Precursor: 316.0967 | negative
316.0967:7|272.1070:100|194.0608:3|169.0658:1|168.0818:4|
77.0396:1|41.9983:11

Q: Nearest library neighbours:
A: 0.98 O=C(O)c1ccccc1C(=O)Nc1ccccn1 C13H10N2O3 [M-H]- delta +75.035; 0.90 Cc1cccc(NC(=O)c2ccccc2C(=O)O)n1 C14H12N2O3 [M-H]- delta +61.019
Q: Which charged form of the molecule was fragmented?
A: [M-H]-
Q: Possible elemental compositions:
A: C11H21ClFNO6 (-0.5 ppm), C12H19N3O5S (-1.8 ppm), C20H15NO3 (-3.8 ppm); 28 CHNOPSFCl formulas within 5 ppm
Q: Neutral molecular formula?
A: C20H15NO3
Q: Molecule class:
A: Anilides
Q: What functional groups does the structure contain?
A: carboxylic acid, amide, benzene ring
Q: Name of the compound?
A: Kartogenin
Q: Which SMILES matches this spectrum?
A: O=C(O)c1ccccc1C(=O)Nc1ccc(-c2ccccc2)cc1
Q: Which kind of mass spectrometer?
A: Orbitrap ID-X, MSn scans merged into one pseudo-MS2
Q: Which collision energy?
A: merged NCE 15/20/40/60
